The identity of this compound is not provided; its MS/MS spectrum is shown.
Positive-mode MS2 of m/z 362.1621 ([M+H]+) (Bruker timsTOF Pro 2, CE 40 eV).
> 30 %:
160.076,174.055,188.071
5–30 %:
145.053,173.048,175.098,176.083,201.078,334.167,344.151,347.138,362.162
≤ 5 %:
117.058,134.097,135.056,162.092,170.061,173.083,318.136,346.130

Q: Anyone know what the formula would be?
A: C20H19N5O2
Q: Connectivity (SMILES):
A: c1cc(-c2nc(C)n[nH]2)ccc1NC(=O)c1ccc2c(c1)C(C)(C)C(=O)N2
